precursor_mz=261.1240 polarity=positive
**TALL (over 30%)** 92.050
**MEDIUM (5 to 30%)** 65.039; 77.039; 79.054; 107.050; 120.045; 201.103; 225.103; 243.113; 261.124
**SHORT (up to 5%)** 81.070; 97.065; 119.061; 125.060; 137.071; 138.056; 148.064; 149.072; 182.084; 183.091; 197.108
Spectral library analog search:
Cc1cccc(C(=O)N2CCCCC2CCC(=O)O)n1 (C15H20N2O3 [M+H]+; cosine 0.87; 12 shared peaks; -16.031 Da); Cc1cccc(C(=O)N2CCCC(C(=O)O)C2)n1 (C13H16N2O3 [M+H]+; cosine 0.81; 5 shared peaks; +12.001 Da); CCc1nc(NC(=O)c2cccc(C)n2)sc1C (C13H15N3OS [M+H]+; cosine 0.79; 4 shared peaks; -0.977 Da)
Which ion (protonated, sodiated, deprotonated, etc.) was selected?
[M+H]+
Possible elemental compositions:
C6H18ClFN6O2 (+1.3 ppm), C14H16N2O3 (+2.4 ppm), C8H17N6O2P (+6.4 ppm), C9H16F4N2O2 (+7.4 ppm); 18 CHNOPSFCl formulas within 10 ppm
Formula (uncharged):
C14H16N2O3
double_bond_equivalents:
8
Elucidated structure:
Cc1ccnc(C(=O)NC2CC2C2CC2C(=O)O)c1
MS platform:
Bruker timsTOF Pro 2
Which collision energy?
20/40/60 eV combined
Collision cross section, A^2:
157.1
